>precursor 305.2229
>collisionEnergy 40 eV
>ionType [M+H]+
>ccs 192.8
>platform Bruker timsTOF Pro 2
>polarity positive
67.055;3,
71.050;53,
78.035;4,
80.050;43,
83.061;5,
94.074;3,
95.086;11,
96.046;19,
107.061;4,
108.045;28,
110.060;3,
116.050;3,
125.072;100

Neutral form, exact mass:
304.2151
Which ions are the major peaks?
125.072 C6H9N2O+, 80.050 C5H6N+, 71.050 C4H7O+
What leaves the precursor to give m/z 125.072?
C12H20O
Formula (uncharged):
C18H28N2O2
How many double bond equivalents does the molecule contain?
6
Detected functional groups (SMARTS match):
secondary amine, pyridine
Putative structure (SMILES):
CC(C)OC1CC(NCc2ccnc(OC3CCCC3)c2)C1
